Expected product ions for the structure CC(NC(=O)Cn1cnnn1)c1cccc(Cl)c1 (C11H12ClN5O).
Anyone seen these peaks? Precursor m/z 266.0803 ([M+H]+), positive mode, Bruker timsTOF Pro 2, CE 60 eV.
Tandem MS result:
77.039/100
102.048/8
103.055/70
104.062/22
CCS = 167.9
